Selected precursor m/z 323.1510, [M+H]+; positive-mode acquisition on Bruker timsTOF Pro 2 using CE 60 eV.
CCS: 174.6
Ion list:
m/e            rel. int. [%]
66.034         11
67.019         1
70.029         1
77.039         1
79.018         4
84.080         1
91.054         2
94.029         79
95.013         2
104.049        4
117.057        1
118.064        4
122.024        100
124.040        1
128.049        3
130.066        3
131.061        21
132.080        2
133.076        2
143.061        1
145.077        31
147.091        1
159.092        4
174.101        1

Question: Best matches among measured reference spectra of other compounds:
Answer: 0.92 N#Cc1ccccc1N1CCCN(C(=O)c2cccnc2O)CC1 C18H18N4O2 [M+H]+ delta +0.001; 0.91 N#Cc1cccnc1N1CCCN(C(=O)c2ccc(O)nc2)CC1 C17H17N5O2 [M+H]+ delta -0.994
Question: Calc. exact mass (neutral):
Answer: 322.1430
Question: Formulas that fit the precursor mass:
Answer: C18H18N4O2 (+2.3 ppm), C10H22F4N4OS (-4.1 ppm), C17H22O6 (+6.5 ppm), C16H17F3N4 (+9.9 ppm); 39 CHNOPSFCl formulas within 10 ppm
Question: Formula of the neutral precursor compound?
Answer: C18H18N4O2
Question: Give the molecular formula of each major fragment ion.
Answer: 145.077 C9H9N2+; 131.061 C8H7N2+; 122.024 C6H4NO2+; 94.029 C5H4NO+; 66.034 C4H4N+
Question: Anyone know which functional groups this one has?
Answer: amide, aniline nitrogen, nitrile, benzene ring, pyridine
Question: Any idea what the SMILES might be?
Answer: N#Cc1ccccc1N1CCCN(C(=O)c2ccc(O)nc2)CC1
